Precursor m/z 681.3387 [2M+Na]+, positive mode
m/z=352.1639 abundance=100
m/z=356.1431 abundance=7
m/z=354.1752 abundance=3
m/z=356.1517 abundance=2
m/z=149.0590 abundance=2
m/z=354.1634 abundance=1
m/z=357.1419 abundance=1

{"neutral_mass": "329.1739", "formula": "C18H23N3O3", "precursor_ion": "C36H46N6NaO6+", "fragments": "352.1639 C18H23N3NaO3+", "smiles": "O=C1CNC(=O)N1CCCC(=O)N1CCCCCc2ccccc21", "instrument": "Bruker timsTOF Pro 2", "collision_energy": "60 eV", "ccs": "264.9"}
